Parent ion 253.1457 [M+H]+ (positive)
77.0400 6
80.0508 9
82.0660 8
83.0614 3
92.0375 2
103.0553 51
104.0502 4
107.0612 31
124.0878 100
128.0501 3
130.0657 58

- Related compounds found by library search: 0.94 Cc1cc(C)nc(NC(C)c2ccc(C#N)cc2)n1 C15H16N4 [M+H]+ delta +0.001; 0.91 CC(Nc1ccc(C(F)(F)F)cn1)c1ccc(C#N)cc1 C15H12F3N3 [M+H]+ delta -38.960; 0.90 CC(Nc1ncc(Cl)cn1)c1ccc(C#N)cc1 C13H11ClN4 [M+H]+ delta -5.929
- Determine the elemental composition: C15H16N4
- Structure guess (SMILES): Cc1cnc(NC(C)c2ccc(C#N)cc2)nc1C
- Which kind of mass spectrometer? Bruker timsTOF Pro 2
- CE: 40 eV
